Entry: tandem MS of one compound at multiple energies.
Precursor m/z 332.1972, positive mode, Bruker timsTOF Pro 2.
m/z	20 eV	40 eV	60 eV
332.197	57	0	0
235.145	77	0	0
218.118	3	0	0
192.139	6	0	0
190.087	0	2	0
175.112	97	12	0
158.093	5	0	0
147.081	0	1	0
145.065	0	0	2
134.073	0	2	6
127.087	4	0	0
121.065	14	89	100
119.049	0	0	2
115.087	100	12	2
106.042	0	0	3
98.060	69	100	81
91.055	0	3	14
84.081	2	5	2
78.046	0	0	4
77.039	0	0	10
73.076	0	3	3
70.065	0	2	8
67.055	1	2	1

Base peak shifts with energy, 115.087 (C5H11N2O+) first, then 121.065 (C8H9O+) at the top of the ramp.
Adduct	[M+H]+
Formula	C18H25N3O3
Smiles	COc1ccc(C2(CNC(=O)NC3CC(=O)N(C)C3)CCC2)cc1
Name	3-{[1-(4-methoxyphenyl)cyclobutyl]methyl}-1-[(3S)-1-methyl-5-oxopyrrolidin-3-yl]urea
